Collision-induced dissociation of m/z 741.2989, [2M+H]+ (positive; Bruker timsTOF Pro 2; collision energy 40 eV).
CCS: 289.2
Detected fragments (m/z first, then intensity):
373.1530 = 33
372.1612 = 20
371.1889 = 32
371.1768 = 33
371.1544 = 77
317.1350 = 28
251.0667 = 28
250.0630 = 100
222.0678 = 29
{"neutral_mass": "370.1448", "precursor_ion": "C42H47Cl2N4O4+", "fragments": "250.0630 C13H13ClNO2+, 222.0678 C12H13ClNO+", "formula": "C21H23ClN2O2", "rdbe": "11", "groups": "amide; benzene ring; piperidine; aryl chloride", "smiles": "CCc1ccc(NC(=O)C2CCN(C(=O)c3ccc(Cl)cc3)CC2)cc1"}
